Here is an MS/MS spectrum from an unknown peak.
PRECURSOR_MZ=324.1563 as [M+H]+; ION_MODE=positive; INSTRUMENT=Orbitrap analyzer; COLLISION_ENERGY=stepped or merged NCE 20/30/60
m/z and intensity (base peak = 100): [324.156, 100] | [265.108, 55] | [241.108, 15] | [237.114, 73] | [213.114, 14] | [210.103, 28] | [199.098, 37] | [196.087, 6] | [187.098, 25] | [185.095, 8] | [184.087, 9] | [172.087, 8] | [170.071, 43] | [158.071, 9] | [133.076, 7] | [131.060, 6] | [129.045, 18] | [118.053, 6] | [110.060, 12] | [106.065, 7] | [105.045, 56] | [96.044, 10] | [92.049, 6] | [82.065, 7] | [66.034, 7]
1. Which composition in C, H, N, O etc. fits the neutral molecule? C16H17N7O
2. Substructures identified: alcohol, pyridine, pyrimidine
3. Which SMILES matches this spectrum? Cc1cc(N2CC(O)(c3cnnn3C)C2)nc(-c2ccccn2)n1
